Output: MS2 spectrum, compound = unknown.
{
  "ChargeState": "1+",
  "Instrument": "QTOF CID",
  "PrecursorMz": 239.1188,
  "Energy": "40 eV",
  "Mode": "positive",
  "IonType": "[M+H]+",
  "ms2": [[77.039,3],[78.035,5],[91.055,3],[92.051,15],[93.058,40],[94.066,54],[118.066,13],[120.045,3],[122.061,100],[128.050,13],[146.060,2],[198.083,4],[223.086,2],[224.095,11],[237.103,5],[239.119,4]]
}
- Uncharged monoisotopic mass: 238.1106
- What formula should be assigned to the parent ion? C15H15N2O+
- Assign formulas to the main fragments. 224.095 C14H12N2O+; 128.050 C9H6N+; 122.061 C7H8NO+; 118.066 C8H8N+; 94.066 C6H8N+; 93.058 C6H7N+; 92.051 C6H6N+; 78.035 C5H4N+
- The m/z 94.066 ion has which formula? C6H8N+
- Neutral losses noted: CH3 (a methyl radical) to 224.095
- What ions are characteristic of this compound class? 91.055 = benzyl/tropylium; 77.039 = phenyl
- Elemental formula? C15H14N2O
- Count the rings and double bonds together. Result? 10
- Detected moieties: amide, benzene ring, pyridine
- What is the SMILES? Cc1ccc(C(=O)N2CCc3ccccc32)cn1
